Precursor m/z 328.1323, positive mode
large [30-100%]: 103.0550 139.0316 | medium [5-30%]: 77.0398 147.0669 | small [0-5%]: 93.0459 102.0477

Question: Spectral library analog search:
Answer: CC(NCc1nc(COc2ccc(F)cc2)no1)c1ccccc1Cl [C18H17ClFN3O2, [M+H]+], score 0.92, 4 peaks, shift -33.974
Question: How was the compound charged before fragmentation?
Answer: [M+H]+
Question: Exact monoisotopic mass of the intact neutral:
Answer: 327.1251
Question: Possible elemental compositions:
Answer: C17H18ClN5 (-0.2 ppm), C13H19FN5O2P (-3.1 ppm), C12H18FN7OS (-8.4 ppm); 50 CHNOPSFCl formulas within 10 ppm
Question: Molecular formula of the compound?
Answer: C17H18ClN5
Question: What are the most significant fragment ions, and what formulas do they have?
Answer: 147.0669 C7H7N4+; 139.0316 C8H8Cl+; 103.0550 C8H7+; 102.0477 C8H6+; 77.0398 C6H5+
Question: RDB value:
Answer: 11
Question: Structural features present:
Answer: tertiary amine, nitrile, benzene ring, piperazine, aryl chloride
Question: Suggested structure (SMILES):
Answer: CC(c1ccc(Cl)cc1)N1CCN(c2nccnc2C#N)CC1
Question: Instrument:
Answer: Bruker timsTOF Pro 2
Question: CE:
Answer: 60 eV
Question: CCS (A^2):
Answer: 181.1
